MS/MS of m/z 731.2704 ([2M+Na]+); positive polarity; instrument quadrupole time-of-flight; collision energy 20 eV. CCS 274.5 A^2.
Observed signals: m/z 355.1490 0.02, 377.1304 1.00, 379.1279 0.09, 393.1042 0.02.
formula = C20H22N2O2S
